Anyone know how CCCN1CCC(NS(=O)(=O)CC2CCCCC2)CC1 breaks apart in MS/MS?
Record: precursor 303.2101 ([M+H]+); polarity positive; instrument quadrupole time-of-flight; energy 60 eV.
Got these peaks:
	70.066 | 4.7 <C4H8N+>
	72.081 | 4.2 <C4H10N+>
	82.067 | 5.2 <C5H8N+>
	84.082 | 57.5 <C5H10N+>
	96.082 | 39.4 <C6H10N+>
	98.098 | 34.8 <C6H12N+>
	110.097 | 2.5 <C7H12N+>
	111.105 | 5.3 <C7H13N+>
	113.108 | 4.4 <C6H13N2+>
	124.113 | 14.6 <C8H14N+>
	126.129 | 100.0 <C8H16N+>
